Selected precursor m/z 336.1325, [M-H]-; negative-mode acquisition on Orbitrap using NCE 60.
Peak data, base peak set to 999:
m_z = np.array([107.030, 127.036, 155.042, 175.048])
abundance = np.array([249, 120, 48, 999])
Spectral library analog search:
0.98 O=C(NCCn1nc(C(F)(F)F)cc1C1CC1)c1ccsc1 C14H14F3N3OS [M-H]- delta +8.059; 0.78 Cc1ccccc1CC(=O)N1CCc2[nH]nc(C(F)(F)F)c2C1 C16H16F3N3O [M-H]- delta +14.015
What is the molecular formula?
C17H18F3N3O
Assigned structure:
Cc1ccccc1C(=O)NCCn1nc(C(F)(F)F)cc1C1CC1
